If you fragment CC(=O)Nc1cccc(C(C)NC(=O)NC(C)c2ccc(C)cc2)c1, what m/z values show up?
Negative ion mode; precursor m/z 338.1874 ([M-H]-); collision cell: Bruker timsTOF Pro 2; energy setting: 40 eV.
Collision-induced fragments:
[
> (203.080 3)
> (178.100 4)
> (177.103 100)
> (161.073 10)
> (160.077 61)
> (135.093 60)
> (134.062 17)
> (118.066 10)
> (118.029 9)
> (92.048 4)
]
Collision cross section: 184.4
